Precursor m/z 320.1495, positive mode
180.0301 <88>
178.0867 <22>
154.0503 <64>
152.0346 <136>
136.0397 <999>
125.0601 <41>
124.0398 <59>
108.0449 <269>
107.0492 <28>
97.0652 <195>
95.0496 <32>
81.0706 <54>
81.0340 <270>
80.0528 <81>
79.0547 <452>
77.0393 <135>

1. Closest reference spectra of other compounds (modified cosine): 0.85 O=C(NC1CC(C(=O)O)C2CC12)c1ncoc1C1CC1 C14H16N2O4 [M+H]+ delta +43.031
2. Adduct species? [M+H]+
3. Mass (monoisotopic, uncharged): 319.1420
4. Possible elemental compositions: C13H17F4N5 (+0.7 ppm), C17H21NO5 (+0.8 ppm), C21H21NS (+8.6 ppm), C10H21F4N5S (-9.9 ppm); 37 CHNOPSFCl formulas within 10 ppm
5. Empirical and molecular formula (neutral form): C17H21NO5
6. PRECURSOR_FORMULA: C17H22NO5+
7. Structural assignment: CC(C)Oc1ccc(C(=O)O)cc1NC(=O)C1CC2CCC1O2
8. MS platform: Bruker timsTOF Pro 2
9. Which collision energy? 40 eV
10. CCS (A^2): 178.3
